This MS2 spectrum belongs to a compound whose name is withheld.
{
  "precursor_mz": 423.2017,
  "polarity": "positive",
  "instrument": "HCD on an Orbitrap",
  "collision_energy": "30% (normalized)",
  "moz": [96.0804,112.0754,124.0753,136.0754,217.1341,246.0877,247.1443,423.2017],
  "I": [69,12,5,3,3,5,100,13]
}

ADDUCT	[M+H]+
NEUTRAL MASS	422.1930
PRECURSOR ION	C21H26F3N4O2+
FRAGMENTS	247.1443 C14H19N2O2+; 136.0754 C8H10NO+; 124.0753 C7H10NO+; 112.0754 C6H10NO+; 96.0804 C6H10N+
FORMULA	C21H25F3N4O2
RDBE	10
GROUPS	amide, methoxy, tertiary amine, benzene ring, pyridine, piperidine, trifluoromethyl
SMILES	FC(F)(F)c1cccnc1N(C)C1CCCN(CC(=O)Nc2ccccc2OC)C1
